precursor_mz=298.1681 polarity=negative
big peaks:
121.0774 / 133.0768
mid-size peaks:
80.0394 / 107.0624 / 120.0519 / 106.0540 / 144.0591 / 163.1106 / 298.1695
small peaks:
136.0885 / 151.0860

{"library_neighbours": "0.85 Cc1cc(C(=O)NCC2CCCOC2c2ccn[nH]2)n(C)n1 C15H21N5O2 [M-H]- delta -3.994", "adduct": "[M-H]-", "candidate_formulas": "C13H22FN5O2 (-1.3 ppm), C16H21N5O (+2.6 ppm), C15H26ClN3O (-3.6 ppm), C12H27ClFN3O2 (-7.4 ppm); 16 CHNOPSFCl formulas within 10 ppm", "formula": "C16H21N5O", "smiles": "Cn1cc(CNCC2CCCOC2c2ccn[nH]2)cc1C#N", "instrument": "Bruker timsTOF Pro 2", "collision_energy": "40 eV", "ccs": "172.7"}
